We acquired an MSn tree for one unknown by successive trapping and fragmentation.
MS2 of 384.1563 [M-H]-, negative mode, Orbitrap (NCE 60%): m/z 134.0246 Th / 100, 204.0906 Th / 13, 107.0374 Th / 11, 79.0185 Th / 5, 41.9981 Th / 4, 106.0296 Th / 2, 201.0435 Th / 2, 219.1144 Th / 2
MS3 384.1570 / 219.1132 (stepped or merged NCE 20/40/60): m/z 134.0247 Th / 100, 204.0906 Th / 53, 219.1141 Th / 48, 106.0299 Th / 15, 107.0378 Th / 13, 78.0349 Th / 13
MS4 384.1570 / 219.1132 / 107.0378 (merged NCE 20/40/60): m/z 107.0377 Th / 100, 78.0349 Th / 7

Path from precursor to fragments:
C20H22N3O5-, minus C8H7NO3 gives C12H15N2O2-, minus C6H10NO gives C6H5NO-
What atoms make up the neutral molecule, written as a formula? C20H23N3O5. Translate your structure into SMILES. COc1ccc(NC(=O)C2CCCN2C(=O)C(C)NC(=O)c2ccco2)cc1.
